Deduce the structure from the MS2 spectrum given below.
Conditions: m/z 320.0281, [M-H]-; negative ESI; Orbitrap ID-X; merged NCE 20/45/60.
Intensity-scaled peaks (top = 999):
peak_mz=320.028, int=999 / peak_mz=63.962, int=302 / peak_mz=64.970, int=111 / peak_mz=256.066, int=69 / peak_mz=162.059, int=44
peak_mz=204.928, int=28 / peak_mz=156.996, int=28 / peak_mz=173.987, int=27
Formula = C13H17Cl2NO2S
Smiles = Cc1cc(Cl)c(Cl)cc1S(=O)(=O)NC1CCCCC1
Name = 4,5-dichloro-N-cyclohexyl-2-methylbenzenesulfonamide
